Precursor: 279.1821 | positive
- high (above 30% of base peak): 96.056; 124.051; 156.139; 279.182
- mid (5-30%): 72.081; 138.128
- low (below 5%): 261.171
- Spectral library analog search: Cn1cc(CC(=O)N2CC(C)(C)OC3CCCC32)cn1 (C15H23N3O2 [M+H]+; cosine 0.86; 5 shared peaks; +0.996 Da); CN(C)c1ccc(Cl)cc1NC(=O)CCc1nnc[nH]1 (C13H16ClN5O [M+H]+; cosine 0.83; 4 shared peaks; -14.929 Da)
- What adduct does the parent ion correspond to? [M+H]+
- Neutral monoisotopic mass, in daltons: 278.1743
- Molecular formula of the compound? C14H22N4O2
- Detected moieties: amide, morpholine
- Top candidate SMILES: CC1(C)CN(C(=O)CCc2nnc[nH]2)C2CCCC2O1
- Instrument: Bruker timsTOF Pro 2
- Energy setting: stepped 20/40/60 eV
- Collision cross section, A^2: 167.1
